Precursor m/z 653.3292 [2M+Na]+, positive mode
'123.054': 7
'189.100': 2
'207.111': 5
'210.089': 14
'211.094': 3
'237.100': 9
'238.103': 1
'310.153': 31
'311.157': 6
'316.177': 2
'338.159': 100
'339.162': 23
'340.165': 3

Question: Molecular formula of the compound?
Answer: C16H21N5O2
Question: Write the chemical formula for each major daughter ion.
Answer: 338.159 C16H21N5NaO2+, 210.089 C12H13NNaO+
Question: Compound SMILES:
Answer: COCCn1nnc(C2(NC(=O)c3ccccc3)CCCC2)n1
Question: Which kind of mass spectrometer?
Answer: Bruker timsTOF Pro 2
Question: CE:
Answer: 20/40/60 eV combined
Question: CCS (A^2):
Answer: 251.8
